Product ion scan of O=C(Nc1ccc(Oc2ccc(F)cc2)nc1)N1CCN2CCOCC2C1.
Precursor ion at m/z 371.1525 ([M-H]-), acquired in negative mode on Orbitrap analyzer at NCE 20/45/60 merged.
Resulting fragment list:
STRONG:
229.041	371.152
MEDIUM:
41.998	91.030	134.012	135.019	159.036	185.051	203.062
WEAK:
65.998	92.014	111.025	201.046
